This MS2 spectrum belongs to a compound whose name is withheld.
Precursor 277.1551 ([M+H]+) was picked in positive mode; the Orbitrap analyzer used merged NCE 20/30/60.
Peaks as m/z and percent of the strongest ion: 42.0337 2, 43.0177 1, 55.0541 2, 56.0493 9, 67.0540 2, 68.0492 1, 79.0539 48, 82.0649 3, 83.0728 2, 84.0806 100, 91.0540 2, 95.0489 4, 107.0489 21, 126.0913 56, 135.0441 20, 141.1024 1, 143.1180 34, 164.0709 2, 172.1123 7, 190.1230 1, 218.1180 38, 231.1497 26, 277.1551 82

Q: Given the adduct [M+H]+, what is the neutral mass? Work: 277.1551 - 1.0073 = 276.1478 Da.
6 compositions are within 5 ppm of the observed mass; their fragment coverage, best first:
C15H20N2O3 +1.6 ppm, 86%
C10H21ClN6O +4.7 ppm, 66%
C8H20N8OS -0.9 ppm, 62%
C12H21FN2O4 -2.6 ppm, 56%
C13H22F2N2S +2.3 ppm, 32%
C10H21ClN6O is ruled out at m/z 231.1497, a fragment that C15H20N2O3 explains as C14H19N2O+.
best_formula=C15H20N2O3 ppm_error=+1.6 rdbe=7
Working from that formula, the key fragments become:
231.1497 C14H19N2O+, loss of formic acid (or H2O + CO) (CH2O2)
218.1180 C13H16NO2+, loss of C2H5NO
143.1180 C7H15N2O+, loss of C8H6O2
126.0913 C7H12NO+, loss of C8H9NO2
107.0489 C7H7O+, loss of C8H14N2O2
84.0806 C5H10N+, loss of C10H11NO3; tetrahydropyridinium (piperidine type)
79.0539 C6H7+, loss of C9H14N2O3
Which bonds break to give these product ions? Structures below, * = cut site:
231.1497 *C(c1ccccc1)N1CCCC(NC(C)=O)C1
218.1180 *C1CCCN(C(C(=O)O)c2ccccc2)C1
143.1180 *N1CCCC(NC(C)=O)C1
126.0913 *CCCC(C*)NC(C)=O
Everything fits CC(=O)NC1CCCN(C(C(=O)O)c2ccccc2)C1, a C15H20N2O3 molecule.
